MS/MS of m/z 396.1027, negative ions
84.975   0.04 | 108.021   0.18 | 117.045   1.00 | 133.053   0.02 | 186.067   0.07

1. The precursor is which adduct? [M-H]-
2. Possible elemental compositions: C20H19N3O4S (+0.9 ppm), C13H21F6N3S2 (+4.7 ppm), C20H16FN3O5 (+6.5 ppm); 163 CHNOPSFCl formulas within 10 ppm
3. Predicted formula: C20H19N3O4S
4. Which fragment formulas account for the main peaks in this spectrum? 186.067 C10H8N3O-, 117.045 C7H5N2-, 84.975 C3HOS-
5. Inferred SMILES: COc1ccc(OCC(=O)N2CSCC2C(=O)Nc2ccc(C#N)cc2)cc1
6. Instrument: Bruker timsTOF Pro 2
7. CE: 60 eV
8. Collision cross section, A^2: 194.4
